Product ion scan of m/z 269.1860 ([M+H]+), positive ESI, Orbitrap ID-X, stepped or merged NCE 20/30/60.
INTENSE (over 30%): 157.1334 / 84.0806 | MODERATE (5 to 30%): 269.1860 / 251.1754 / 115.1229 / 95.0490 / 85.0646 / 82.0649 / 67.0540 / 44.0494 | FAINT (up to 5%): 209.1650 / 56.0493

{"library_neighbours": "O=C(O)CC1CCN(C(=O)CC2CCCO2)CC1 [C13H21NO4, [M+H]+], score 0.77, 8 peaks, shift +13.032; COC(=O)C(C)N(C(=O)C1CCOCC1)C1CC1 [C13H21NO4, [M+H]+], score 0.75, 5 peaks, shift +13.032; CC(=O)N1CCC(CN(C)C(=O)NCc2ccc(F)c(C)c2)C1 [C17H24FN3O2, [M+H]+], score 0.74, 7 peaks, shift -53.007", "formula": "C14H24N2O3", "smiles": "CC(=O)N1CCC(CN(C)C(=O)C2(O)CCCC2)C1"}
